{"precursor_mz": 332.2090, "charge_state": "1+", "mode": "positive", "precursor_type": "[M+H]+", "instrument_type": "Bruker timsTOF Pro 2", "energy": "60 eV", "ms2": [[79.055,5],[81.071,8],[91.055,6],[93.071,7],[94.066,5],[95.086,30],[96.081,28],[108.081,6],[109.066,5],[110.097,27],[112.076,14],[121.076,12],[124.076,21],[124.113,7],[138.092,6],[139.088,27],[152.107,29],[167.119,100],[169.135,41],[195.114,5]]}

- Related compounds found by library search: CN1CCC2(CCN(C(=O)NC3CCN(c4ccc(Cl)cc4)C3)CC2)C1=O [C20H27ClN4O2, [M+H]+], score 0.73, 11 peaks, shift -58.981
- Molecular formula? C17H25N5O2
- Identify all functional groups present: lactam; urea; piperidine; pyrazole
- Annotation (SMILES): CN1CCC2(CCN(C(=O)NC3CCc4[nH]ncc4C3)CC2)C1=O
